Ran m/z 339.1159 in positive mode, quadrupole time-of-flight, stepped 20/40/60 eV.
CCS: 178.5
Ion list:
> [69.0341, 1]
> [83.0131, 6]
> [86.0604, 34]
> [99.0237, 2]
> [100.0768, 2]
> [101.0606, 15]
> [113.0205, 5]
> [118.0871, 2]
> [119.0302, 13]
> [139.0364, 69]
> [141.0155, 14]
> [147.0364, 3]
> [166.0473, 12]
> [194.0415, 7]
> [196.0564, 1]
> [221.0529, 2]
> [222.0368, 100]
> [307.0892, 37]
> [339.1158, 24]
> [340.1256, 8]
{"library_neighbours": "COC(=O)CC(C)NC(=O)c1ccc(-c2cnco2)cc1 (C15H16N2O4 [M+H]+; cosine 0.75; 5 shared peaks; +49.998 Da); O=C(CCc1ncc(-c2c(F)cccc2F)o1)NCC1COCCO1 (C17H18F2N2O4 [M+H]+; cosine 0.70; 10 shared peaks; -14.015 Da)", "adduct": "[M+H]+", "candidate_formulas": "C16H16F2N2O4 (+2.4 ppm), C11H22F3O6P (-5.9 ppm), C9H21F2N2O7P (+9.4 ppm), C14H15F5N2O2 (+9.6 ppm); 82 CHNOPSFCl formulas within 10 ppm", "formula": "C16H16F2N2O4", "smiles": "COC(=O)CCCNC(=O)Cc1coc(-c2ccc(F)c(F)c2)n1"}
